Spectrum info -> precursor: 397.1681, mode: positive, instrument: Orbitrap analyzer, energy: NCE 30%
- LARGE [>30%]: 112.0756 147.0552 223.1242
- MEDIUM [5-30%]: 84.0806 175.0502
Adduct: [M+H]+
Candidate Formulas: C14H27F3O9 (+0.3 ppm), C12H24N6O9 (+0.9 ppm), C20H29Cl2F3 (+2.5 ppm), C21H21FN4O3 (+2.7 ppm), C18H26Cl2N6 (+3.1 ppm); 62 CHNOPSFCl formulas within 5 ppm
Formula: C21H21FN4O3
Fragments: 223.1242 C12H16FN2O+, 175.0502 C9H7N2O2+, 147.0552 C8H7N2O+, 112.0756 C6H10NO+, 84.0806 C5H10N+
Groups: amide; benzene ring; piperidine; imidazole; aryl fluoride
Smiles: O=C(Nc1cccc(F)c1)C1CCN(C(=O)Cn2c(=O)[nH]c3ccccc32)CC1
